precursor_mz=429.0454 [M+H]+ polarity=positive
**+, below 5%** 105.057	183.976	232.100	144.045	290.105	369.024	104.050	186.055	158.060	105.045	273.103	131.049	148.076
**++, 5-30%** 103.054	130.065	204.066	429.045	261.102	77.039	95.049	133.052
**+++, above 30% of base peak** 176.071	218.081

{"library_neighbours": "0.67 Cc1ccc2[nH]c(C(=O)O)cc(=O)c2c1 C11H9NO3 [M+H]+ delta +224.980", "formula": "C20H17BrN2O4", "fragments": "261.102 C17H13N2O+; 218.081 C12H12NO3+; 204.066 C11H10NO3+; 176.071 C10H10NO2+; 130.065 C9H8N+", "rdbe": "13", "groups": "ester, amide, methoxy, benzene ring, pyridine, aryl bromide", "smiles": "COC(=O)c1cc(OCC(=O)Nc2ccc(Br)cc2)c2cc(C)ccc2n1", "instrument": "Orbitrap ID-X, MSn scans merged into one pseudo-MS2", "collision_energy": "merged NCE 20/30/40/60"}
